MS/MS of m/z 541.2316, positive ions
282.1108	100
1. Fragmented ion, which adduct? [2M+Na]+
2. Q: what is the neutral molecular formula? C15H17NO3
3. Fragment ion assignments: 282.1108 C15H17NNaO3+
4. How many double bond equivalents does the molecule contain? 8
5. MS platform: Bruker timsTOF Pro 2
6. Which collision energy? 20 eV
7. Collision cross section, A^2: 234.2
